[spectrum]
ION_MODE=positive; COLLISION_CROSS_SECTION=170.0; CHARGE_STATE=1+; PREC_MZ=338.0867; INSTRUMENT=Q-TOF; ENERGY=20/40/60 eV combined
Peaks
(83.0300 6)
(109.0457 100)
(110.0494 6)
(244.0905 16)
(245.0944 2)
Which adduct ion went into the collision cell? [M+H]+. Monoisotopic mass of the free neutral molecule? 337.0784. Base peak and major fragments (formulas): 109.0457 C7H6F+. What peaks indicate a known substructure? 109.0457 = fluorobenzyl. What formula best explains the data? C16H16FNO4S. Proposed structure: CN(Cc1ccccc1F)S(=O)(=O)c1ccc2c(c1)OCCO2.
